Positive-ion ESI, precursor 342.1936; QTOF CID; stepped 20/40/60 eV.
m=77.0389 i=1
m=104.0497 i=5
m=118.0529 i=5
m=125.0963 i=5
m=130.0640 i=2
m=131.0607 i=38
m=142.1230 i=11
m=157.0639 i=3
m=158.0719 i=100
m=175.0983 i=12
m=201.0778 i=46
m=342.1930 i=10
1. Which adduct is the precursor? [M+H]+
2. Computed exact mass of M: 341.1852
3. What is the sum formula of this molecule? C18H23N5O2
4. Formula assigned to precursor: C18H24N5O2+
5. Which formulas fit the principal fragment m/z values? 201.0778 C10H9N4O+, 175.0983 C9H11N4+, 158.0719 C9H8N3+, 142.1230 C8H16NO+, 125.0963 C8H13O+
6. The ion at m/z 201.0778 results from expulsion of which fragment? C8H15NO
7. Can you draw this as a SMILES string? CC1(C)C(NC(=O)NCc2cccnc2-n2cccn2)C2CCOC21
8. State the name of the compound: 3-{7,7-dimethyl-2-oxabicyclo[3.2.0]heptan-6-yl}-1-{[2-(1H-pyrazol-1-yl)pyridin-3-yl]methyl}urea
